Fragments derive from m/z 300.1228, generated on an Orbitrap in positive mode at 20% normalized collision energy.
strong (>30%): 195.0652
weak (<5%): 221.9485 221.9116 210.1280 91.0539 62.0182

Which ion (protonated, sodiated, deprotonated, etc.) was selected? [M+H]+. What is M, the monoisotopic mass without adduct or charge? 299.1158. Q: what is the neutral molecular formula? C17H17NO4. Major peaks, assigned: 91.0539 C7H7+. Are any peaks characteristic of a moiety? 91.0539 = benzyl/tropylium. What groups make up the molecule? carboxylic acid; carbamate; benzene ring. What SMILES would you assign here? O=C(O)CC(NC(=O)OCc1ccccc1)c1ccccc1.
